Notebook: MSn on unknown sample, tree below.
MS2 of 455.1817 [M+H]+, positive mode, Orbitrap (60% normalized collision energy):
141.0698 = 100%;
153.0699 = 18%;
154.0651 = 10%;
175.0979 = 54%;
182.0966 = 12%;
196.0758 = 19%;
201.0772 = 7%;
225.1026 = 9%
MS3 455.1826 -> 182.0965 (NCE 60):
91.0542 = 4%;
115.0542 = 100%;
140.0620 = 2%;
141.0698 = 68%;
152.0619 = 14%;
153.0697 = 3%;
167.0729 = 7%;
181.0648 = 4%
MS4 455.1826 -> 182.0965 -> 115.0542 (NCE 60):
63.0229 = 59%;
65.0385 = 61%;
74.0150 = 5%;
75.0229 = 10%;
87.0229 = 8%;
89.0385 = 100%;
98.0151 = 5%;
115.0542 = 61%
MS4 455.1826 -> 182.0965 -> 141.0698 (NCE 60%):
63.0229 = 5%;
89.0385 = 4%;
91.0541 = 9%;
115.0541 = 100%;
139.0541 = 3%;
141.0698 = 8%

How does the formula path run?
C25H23N6O3+ -(C12H11N5O3)-> C13H12N+ -(C2H3N)-> C11H9+
formula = C25H22N6O3
smiles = Cc1nc(-c2ccc(NC(=O)CN3C(=O)NC(C)(c4ccc5ccccc5c4)C3=O)cc2)n[nH]1
